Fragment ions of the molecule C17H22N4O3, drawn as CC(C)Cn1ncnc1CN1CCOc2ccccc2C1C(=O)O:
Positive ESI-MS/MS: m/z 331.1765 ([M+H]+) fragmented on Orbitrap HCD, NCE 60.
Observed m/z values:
strong (>30%): 178.086 [C10H12NO2+] 148.076 [C9H10NO+] 58.065 [C3H8N+] 56.049 [C3H6N+]
medium (5-30%): 142.122 133.028 [C8H5O2+] 131.049 [C9H7O+] 100.075 70.040 [C2H4N3+] 57.070 [C4H9+] 55.054 [C4H7+] 42.034 [C2H4N+]
